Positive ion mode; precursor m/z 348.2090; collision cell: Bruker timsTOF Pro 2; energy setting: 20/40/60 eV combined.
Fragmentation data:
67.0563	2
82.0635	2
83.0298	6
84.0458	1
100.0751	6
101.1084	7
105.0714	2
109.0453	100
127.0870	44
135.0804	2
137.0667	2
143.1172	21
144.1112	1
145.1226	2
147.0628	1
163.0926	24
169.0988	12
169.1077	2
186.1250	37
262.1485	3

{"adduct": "[M+H]+", "formula": "C19H26FN3O2", "smiles": "CC(=O)N1CCCN(C(=O)NC(c2ccc(F)cc2)C2CCC2)CC1"}
